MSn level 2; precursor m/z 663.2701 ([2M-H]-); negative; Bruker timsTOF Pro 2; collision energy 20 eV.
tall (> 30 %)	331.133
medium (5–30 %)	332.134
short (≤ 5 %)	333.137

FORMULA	C18H16N6O
